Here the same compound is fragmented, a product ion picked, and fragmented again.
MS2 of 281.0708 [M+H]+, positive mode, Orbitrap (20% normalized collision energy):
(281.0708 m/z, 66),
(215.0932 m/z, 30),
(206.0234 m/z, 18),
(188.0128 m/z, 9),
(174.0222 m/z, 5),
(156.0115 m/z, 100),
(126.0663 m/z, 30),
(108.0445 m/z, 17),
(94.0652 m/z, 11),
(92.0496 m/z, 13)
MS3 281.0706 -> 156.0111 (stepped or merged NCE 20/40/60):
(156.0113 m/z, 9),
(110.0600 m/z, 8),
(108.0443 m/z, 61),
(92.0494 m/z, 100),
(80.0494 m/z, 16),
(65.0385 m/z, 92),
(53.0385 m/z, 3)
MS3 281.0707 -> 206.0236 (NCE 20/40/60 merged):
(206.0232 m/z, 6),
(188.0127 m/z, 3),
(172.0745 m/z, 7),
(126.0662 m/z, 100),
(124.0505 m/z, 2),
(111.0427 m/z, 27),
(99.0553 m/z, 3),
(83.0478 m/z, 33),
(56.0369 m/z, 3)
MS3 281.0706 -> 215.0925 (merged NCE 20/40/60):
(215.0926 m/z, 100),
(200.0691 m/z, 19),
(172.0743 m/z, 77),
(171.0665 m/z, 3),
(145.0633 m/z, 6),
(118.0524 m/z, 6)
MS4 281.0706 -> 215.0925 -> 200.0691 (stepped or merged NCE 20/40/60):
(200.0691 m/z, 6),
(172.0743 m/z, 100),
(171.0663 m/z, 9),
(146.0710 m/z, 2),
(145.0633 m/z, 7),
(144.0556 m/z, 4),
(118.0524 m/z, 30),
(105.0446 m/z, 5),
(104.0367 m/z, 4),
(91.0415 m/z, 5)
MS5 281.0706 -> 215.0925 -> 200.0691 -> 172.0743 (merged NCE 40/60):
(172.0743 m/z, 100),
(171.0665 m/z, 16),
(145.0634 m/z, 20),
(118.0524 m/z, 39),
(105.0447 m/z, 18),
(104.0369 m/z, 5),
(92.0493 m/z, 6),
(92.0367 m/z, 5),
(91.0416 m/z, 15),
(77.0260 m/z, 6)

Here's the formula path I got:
C11H13N4O3S+ -(C5H7N3O)-> C6H6NO2S+
Question: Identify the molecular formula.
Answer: C11H12N4O3S
Question: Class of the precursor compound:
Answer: Benzenoids > Benzene and substituted derivatives > Benzenesulfonamides
Question: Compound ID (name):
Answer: sulfameter
Question: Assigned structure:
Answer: COc1cnc(NS(=O)(=O)c2ccc(N)cc2)nc1
